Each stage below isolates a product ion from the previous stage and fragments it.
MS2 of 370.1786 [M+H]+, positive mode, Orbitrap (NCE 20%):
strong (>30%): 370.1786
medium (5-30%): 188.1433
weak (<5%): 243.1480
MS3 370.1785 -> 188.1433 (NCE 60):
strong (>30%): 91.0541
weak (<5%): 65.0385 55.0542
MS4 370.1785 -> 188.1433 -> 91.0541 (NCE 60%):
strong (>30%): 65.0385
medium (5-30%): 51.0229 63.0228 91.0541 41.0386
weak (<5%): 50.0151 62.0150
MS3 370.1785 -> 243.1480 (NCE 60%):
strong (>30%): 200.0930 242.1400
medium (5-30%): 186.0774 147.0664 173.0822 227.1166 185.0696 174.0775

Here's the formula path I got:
C20H25ClN5+ -(C7H7ClN4)-> C13H18N+ -(C6H11N)-> C7H7+
C20H25ClN5+ -(C7H8Cl)-> C13H17N5+
1. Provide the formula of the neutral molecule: C20H24ClN5
2. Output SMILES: c1(N(C)C2CN(Cc3ccccc3)CCC2C)nc(Cl)nc2[nH]ccc12
